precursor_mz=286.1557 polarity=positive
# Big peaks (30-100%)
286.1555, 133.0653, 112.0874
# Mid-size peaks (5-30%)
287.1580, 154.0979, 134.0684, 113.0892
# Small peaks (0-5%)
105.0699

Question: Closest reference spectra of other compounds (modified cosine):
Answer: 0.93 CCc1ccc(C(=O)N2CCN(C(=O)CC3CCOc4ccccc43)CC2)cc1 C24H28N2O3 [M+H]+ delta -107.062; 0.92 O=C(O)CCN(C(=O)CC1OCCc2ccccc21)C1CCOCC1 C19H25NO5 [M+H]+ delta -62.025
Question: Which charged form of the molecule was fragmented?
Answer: [M+H]+
Question: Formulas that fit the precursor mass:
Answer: C10H25Cl2N5 (-1.0 ppm), C8H21ClFN7O (+1.4 ppm), C16H19N3O2 (+2.4 ppm); 20 CHNOPSFCl formulas within 10 ppm
Question: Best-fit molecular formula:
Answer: C16H19N3O2
Question: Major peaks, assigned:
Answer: 154.0979 C7H12N3O+, 133.0653 C9H9O+, 112.0874 C5H10N3+, 105.0699 C8H9+
Question: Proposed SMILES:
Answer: CCn1cc(NC(=O)CC2CCOc3ccccc32)cn1
Question: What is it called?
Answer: 2-(3,4-dihydro-2H-1-benzopyran-4-yl)-N-(1-ethyl-1H-pyrazol-4-yl)acetamide
Question: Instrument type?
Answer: Bruker timsTOF Pro 2
Question: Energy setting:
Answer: 20 eV
Question: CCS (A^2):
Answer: 168.3
